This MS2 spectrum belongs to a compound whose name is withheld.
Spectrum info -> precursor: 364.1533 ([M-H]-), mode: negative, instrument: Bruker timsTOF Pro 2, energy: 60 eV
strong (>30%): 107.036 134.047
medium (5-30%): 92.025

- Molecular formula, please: C18H19N7O2
- Moieties: amide; lactam; aniline nitrogen; benzene ring; imidazole; pyrimidine
- Structural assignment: CC(C(=O)Nc1ccc2c(c1)CCN(C)C2=O)n1cnc2c(N)ncnc21
